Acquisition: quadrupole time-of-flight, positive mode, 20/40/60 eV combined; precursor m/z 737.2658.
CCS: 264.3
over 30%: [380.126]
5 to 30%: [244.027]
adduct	[2M+Na]+
formula	C20H20FNO4
